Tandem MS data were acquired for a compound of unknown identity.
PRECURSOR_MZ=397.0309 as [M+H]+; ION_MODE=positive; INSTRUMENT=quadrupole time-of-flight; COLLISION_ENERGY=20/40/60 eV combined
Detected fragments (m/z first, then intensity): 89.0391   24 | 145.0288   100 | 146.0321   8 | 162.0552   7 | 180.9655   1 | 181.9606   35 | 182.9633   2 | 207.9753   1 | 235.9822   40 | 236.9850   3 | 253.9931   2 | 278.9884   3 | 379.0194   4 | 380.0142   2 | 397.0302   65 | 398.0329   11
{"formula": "C18H13BrN4O2", "smiles": "O=C(NCc1nc(-c2ccc(Br)cc2)n[nH]1)c1cc2ccccc2o1"}
